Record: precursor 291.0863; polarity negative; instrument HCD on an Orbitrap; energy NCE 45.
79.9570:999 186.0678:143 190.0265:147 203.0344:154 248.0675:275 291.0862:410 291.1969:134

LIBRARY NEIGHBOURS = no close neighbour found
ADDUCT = [M-H]-
FORMULA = C15H16O6
CLASS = Organoheterocyclic compounds > Benzopyrans > 2-benzopyrans
NAME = Altenuene
SMILES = COc1cc(O)c2c(c1)C1=CC(O)C(O)CC1(C)OC2=O
